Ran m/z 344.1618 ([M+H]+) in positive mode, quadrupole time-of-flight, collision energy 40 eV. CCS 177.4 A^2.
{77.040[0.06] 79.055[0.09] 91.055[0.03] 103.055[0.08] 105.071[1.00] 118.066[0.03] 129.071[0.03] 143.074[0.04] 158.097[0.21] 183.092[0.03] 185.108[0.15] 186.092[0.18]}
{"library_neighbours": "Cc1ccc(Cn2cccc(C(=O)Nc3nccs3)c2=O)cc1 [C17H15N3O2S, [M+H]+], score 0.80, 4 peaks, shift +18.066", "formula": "C18H21N3O4", "diagnostic_ions": "91.055 = benzyl/tropylium, 77.040 = phenyl", "rdbe": "10", "smiles": "COCc1cccc(CN2C(=O)CC(C(=O)O)C2c2cnn(C)c2)c1"}
